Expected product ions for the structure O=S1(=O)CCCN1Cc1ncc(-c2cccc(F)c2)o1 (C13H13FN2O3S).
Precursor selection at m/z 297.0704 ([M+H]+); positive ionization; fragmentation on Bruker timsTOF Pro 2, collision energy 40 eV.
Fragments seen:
176.051 | 12% (C10H7FNO+) / 123.024 | 6% / 121.045 | 100% / 101.039 | 9%
Collision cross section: 165.4
